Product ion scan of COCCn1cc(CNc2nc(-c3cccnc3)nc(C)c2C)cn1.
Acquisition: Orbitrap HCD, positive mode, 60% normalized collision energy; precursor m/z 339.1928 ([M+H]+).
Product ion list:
S (30-100%): 59.049 [C3H7O+],81.044 [C4H5N2+],139.086 [C7H11N2O+],70.065. M (5-30%): 201.113 [C11H13N4+],107.060 [C6H7N2+],95.060 [C5H7N2+],200.105 [C11H12N4+]. W (0-5%): 109.075 [C6H9N2+],54.033,80.049 [C5H6N+].
